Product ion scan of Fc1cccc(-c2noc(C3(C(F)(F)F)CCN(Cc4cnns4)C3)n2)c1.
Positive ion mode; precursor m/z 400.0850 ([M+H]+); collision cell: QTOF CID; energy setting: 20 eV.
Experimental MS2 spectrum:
| m/z | rel. int. | ion |
|---|---|---|
| 70.996 | 4 |  |
| 100.022 | 12 |  |
| 122.041 | 5 |  |
| 136.037 | 4 | C5H5F3N+ |
| 137.023 | 20 |  |
| 163.031 | 16 | C8H4FN2O+ |
| 166.048 | 6 |  |
| 174.053 | 6 |  |
| 206.026 | 8 |  |
| 208.041 | 100 |  |
| 233.053 | 4 | C12H7F2N2O+ |
| 236.036 | 19 |  |
| 251.046 | 6 |  |
| 253.059 | 19 | C12H8F3N2O+ |
| 273.065 | 66 | C12H9F4N2O+ |
| 302.092 | 4 | C13H12F4N3O+ |
| 314.092 | 30 | C14H12F4N3O+ |
| 352.073 | 4 |  |
| 372.079 | 35 |  |
| 400.085 | 7 | C16H14F4N5OS+ |
CCS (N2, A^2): 184.7
